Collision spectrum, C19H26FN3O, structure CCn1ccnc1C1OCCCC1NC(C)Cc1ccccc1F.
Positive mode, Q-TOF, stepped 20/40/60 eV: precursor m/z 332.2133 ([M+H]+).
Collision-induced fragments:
81.045:79 82.053:66[C4H6N2+] 109.046:215[C7H6F+] 109.077:265 137.073:38[C7H9N2O+] 151.088:101[C8H11N2O+] 179.119:628[C10H15N2O+] 332.214:999[C19H27FN3O+]
CCS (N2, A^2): 175.2
